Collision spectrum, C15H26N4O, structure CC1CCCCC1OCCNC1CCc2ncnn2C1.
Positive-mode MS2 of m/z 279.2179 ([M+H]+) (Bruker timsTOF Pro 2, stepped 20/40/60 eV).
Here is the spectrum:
[96.0563,6] C4H6N3+; [97.1019,8] C7H13+;
[100.0766,6] C5H10NO+; [122.0721,27] C6H8N3+;
[140.0826,3]; [165.1145,5] C8H13N4+;
[183.1249,100] C8H15N4O+; [279.2184,54] C15H27N4O+
Ion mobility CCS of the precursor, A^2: 172.6
